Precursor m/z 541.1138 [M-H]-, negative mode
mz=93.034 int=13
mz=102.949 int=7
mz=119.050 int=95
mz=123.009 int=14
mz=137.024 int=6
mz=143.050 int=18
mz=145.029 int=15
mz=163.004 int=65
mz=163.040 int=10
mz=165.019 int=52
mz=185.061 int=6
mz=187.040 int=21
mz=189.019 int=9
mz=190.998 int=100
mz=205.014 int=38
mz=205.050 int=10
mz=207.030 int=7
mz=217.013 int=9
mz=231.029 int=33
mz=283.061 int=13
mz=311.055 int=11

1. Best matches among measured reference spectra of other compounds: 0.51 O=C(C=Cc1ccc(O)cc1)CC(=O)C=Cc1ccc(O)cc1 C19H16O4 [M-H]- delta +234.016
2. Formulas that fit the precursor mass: C30H22O10 (-0.4 ppm), C18H37Cl2N2O6PS2 (+0.6 ppm), C25H26Cl2F6O2 (-0.6 ppm), C18H33F2O10PS2 (-1.9 ppm); 355 CHNOPSFCl formulas within 5 ppm
3. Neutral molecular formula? C30H22O10
4. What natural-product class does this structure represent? Shikimates and Phenylpropanoids; Flavonoids; Flavanones
5. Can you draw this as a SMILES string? O=C1CC(c2ccc(O)cc2)Oc2c1c(O)cc(O)c2-c1c(O)cc2c(c1O)C(=O)CC(c1ccc(O)cc1)O2
6. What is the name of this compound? Rhusflavone
7. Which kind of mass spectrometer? Orbitrap ID-X
8. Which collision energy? NCE 60%
